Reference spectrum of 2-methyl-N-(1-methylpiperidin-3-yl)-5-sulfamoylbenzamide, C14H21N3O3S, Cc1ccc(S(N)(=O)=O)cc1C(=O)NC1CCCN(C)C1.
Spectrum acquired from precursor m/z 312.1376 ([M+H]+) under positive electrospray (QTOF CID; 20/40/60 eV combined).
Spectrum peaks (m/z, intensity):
312.1381 = 100 / 98.0974 = 44 / 198.0223 = 28 / 281.0959 = 9
89.0394 = 6 / 107.0500 = 4 / 106.0661 = 4 / 170.0274 = 3
153.0008 = 3 / 96.0815 = 2
Ion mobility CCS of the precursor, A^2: 202.4
